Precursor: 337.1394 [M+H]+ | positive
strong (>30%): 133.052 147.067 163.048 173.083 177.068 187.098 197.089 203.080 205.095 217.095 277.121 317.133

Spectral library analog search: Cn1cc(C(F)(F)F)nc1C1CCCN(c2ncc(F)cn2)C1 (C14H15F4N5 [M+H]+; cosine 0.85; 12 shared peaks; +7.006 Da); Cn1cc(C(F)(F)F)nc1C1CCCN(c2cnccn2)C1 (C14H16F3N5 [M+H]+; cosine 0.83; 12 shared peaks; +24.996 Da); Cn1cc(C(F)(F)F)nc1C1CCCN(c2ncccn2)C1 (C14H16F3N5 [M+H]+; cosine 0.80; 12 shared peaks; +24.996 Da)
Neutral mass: 336.1310
Which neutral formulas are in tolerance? C10H21N6O5P (+3.0 ppm), C15H15F3N6 (+3.3 ppm), C19H19F3O2 (-4.7 ppm), C14H22F6S (-7.5 ppm); 63 CHNOPSFCl formulas within 10 ppm
Proposed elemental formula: C15H15F3N6
Determine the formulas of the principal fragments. 317.133 C15H15F2N6+, 217.095 C10H12F3N2+, 173.083 C9H9N4+
What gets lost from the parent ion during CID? FH (hydrogen fluoride) to 317.133
Structure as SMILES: Cn1cc(C(F)(F)F)nc1C1CCCN(c2nccnc2C#N)C1
Which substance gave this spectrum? 3-{3-[1-methyl-4-(trifluoromethyl)-1H-imidazol-2-yl]piperidin-1-yl}pyrazine-2-carbonitrile
MS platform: Bruker timsTOF Pro 2
Which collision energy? 40 eV
Collision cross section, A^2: 169.5
